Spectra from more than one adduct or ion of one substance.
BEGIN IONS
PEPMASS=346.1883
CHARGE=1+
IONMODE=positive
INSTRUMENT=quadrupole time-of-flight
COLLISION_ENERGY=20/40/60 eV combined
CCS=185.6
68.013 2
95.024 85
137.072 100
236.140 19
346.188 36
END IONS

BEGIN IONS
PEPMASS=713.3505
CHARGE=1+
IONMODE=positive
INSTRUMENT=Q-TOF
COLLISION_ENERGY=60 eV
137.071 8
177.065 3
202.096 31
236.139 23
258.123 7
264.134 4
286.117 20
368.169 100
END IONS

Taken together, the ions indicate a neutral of 345.1810 from 346.1883 as [M+H]+, 345.1806 from 713.3505 as [2M+Na]+.
Question: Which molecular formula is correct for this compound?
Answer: C17H23N5O3
Question: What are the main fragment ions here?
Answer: from the [M+H]+ precursor, 236.140 C12H18N3O2+; 137.072 C7H9N2O+; 95.024 C4H3N2O+
Question: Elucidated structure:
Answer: CC1OCCN(C(=O)c2cn(C(C)C)cn2)C1c1nc(C2CC2)no1
Question: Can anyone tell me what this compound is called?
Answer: (2R,3S)-3-(3-cyclopropyl-1,2,4-oxadiazol-5-yl)-2-methyl-4-[1-(propan-2-yl)-1H-imidazole-4-carbonyl]morpholine
